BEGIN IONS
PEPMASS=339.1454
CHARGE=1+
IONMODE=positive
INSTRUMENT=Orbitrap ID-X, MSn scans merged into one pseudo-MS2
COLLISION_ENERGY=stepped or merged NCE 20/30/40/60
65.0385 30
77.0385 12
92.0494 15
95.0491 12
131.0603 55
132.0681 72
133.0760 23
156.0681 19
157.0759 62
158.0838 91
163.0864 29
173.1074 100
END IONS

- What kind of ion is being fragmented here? [M+H]+
- Chemical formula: C18H18N4O3
- Telltale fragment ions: 77.0385 = phenyl
- Assigned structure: CC(C)C(NC(=O)c1ccc(C(=O)O)cn1)c1nc2ccccc2[nH]1
